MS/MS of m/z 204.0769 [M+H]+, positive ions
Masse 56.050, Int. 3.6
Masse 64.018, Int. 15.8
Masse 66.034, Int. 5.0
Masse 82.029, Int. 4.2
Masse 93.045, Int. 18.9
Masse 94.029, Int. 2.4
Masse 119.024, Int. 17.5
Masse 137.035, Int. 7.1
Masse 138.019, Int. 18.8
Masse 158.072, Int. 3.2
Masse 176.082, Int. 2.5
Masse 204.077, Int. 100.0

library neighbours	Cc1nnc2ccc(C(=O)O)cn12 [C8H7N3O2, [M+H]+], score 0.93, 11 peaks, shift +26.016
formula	C10H9N3O2
precursor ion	C10H10N3O2+
name	3-cyclopropyl-[1,2,4]triazolo[4,3-a]pyridine-6-carboxylic acid
smiles	O=C(O)c1ccc2nnc(C3CC3)n2c1
instrument	Orbitrap ID-X
collision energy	merged NCE 20/45/60
